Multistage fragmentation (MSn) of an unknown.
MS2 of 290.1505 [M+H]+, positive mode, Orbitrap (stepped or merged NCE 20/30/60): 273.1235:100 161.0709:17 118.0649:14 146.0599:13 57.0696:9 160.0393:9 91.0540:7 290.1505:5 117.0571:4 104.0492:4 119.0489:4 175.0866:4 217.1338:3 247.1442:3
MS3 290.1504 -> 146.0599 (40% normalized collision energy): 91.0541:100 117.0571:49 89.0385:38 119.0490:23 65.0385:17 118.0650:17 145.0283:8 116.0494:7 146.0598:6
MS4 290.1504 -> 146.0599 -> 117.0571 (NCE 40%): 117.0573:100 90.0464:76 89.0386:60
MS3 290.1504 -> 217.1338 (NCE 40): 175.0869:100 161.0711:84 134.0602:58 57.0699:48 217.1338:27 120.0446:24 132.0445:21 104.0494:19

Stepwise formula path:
C15H20N3O3+ -(C6H12N2O2)-> C9H8NO+ -(CHO)-> C8H7N+
C15H20N3O3+ -(C2H3NO2)-> C13H17N2O+
Deduce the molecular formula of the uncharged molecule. C15H19N3O3. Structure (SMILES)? Cc1ccc(C(N)=O)cc1N1C(=O)CN(CC(C)C)C1=O.
